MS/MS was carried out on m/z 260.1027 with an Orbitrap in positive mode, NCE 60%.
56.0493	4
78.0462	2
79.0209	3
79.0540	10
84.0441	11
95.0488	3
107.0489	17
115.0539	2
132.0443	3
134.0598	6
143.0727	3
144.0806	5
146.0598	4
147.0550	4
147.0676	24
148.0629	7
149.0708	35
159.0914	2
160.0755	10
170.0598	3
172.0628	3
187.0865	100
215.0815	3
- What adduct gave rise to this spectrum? [M+H]+
- Composition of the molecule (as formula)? C13H13N3O3
- Double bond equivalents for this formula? 9
- Contained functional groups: imide, benzene ring
- Identify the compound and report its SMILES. Cc1ccc2oc(NC3CCC(=O)NC3=O)nc2c1
